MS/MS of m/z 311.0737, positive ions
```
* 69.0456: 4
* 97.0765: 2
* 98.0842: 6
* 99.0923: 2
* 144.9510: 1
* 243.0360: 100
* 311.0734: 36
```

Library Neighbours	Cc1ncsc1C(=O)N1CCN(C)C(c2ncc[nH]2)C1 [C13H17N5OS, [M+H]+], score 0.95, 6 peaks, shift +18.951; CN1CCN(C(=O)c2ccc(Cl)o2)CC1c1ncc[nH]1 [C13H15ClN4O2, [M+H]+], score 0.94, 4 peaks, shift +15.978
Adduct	[M+H]+
Candidate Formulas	C13H15ClN4OS (+2.9 ppm), C15H16Cl2N2O (+7.9 ppm), C9H11N8O3P (-8.9 ppm); 68 CHNOPSFCl formulas within 10 ppm
Formula	C13H15ClN4OS
Fragments	243.0360 C10H12ClN2OS+, 98.0842 C5H10N2+, 69.0456 C3H5N2+
Smiles	CN1CCN(C(=O)c2ccc(Cl)s2)CC1c1ncc[nH]1
Instrument	Bruker timsTOF Pro 2
Collision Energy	20 eV
